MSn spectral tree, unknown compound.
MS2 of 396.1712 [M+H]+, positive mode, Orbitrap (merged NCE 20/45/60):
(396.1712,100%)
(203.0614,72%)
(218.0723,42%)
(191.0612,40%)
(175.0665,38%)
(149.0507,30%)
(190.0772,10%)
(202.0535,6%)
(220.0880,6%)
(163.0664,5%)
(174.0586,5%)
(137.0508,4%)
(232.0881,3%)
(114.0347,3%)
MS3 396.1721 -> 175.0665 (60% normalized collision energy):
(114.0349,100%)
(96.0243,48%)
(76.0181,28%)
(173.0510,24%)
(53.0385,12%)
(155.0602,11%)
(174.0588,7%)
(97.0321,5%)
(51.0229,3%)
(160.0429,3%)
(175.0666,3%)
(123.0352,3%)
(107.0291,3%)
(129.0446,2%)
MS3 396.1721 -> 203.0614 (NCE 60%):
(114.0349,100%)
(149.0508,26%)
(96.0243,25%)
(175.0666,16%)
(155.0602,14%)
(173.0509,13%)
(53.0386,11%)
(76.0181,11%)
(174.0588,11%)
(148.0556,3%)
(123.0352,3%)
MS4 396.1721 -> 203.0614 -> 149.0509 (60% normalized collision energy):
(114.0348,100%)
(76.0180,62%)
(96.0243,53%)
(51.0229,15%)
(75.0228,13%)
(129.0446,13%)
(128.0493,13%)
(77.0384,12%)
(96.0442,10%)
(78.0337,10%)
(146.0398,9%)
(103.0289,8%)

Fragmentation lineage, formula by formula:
C22H23FN3O3+ -(C12H15NO3)-> C10H8FN2+
C22H23FN3O3+ -(C11H15NO2)-> C11H8FN2O+ -(C3H2O)-> C8H6FN2+
1. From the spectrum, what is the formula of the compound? C22H22FN3O3
2. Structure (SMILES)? CC(C)c1ccc(OCC(=O)N2CCc3nc4ccc(F)cn4c(=O)c3C2)cc1
